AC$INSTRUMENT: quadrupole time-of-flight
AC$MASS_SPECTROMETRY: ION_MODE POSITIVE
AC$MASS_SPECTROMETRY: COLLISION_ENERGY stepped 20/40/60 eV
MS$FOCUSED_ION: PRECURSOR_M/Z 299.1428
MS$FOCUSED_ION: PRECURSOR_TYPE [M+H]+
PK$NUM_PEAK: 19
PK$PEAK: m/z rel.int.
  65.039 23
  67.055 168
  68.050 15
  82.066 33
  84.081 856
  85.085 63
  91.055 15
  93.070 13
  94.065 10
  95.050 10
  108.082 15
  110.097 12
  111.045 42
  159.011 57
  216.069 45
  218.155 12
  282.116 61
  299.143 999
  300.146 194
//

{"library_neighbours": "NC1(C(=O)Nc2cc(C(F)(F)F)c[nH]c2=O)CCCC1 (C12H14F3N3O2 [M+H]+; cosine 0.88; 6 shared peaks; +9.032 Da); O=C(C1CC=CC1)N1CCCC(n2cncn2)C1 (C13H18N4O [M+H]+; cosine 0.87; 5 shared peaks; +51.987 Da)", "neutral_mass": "298.1351", "formula": "C14H22N2O3S", "neutral_losses": "H3N (ammonia) to 282.116", "diagnostic_ions": "84.081 = tetrahydropyridinium (piperidine type)", "smiles": "Cc1cc(S(=O)(=O)N(C)C2CC3CCC(C2)N3)c(C)o1"}
